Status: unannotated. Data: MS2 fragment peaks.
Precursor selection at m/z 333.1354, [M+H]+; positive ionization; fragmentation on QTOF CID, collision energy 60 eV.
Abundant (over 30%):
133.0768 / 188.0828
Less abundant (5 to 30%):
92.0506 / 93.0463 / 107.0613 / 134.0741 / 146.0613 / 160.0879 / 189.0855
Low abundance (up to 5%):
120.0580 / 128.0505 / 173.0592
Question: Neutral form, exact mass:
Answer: 332.1273
Question: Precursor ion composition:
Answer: C19H17N4O2+
Question: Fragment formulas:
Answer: 188.0828 C10H10N3O+; 160.0879 C9H10N3+; 146.0613 C9H8NO+
Question: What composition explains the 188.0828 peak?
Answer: C10H10N3O+
Question: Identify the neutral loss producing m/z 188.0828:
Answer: C9H7NO
Question: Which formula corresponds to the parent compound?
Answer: C19H16N4O2
Question: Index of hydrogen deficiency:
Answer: 14
Question: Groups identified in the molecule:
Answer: ester, benzene ring, pyridine, pyrazole, pyrimidine
Question: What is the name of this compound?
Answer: isoquinolin-7-yl 2,5,7-trimethylpyrazolo[1,5-a]pyrimidine-3-carboxylate
Question: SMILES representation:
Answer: c1c(C)nc2c(C(=O)Oc3ccc4ccncc4c3)c(C)nn2c1C
